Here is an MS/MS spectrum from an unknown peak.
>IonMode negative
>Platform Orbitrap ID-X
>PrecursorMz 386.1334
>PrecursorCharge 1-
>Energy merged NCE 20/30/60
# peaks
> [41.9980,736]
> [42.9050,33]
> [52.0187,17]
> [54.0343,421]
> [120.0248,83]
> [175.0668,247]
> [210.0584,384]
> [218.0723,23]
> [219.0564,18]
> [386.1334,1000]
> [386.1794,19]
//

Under [M-H]-, neutral M equals 386.1334 + 1.0073 = 387.1407 Da.
Exam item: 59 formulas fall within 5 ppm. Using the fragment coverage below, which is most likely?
C13H19F2N9OS +1.4 ppm, 98%
C10H20F3N9O2S -1.6 ppm, 98%
C20H22FN3O2S -2.6 ppm, 98%
C11H21F3N7O3P +2.9 ppm, 98%
No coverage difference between C20H22FN3O2S and C13H19F2N9OS was observed; formula = C20H22FN3O2S (-2.6 ppm, RDBE 11).
Product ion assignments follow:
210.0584 C10H12NO2S-, loss of C10H9FN2
54.0343 C3H4N-, loss of C17H17FN2O2S
41.9980 CNO-, loss of C19H21FN2OS; cyanate
Substructures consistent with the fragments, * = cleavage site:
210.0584 *C(=O)NCCC(CCO)c1cccs1
Confirmed: c1cc(-c2cc(C(=O)NCCC(CCO)c3cccs3)n(C)n2)ccc1F (C20H22FN3O2S).
